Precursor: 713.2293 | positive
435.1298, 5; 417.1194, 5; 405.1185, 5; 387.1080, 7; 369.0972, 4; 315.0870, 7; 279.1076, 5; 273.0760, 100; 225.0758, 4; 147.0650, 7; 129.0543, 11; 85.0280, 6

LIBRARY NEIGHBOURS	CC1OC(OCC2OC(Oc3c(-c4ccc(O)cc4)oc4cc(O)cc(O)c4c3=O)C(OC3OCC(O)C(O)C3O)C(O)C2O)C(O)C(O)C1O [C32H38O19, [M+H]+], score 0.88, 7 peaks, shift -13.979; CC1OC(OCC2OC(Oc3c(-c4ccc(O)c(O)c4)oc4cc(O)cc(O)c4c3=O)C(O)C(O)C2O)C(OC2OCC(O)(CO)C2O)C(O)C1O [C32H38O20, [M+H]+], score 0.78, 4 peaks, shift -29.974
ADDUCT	[M+H]+
FORMULA	C32H40O18
PRECURSOR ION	C32H41O18+
FRAGMENTS	387.1080 C20H19O8+, 315.0870 C17H15O6+, 273.0760 C15H13O5+, 147.0650 C6H11O4+, 129.0543 C6H9O3+
NP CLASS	Shikimates and Phenylpropanoids; Flavonoids
GROUPS	ketone; phenol; alcohol; glycoside; benzene ring
SMILES	C1(C)OC(OC2C(Oc3cc(O)c4c(c3)OC(c3ccc(O)cc3)CC4=O)OC(COC3OCC(O)C(O)C3O)C(O)C2O)C(O)C(O)C1O
NAME	Theaflavanoside II
REPORTED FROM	Camellia sinensis
INSTRUMENT	Orbitrap ID-X
COLLISION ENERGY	NCE 15%
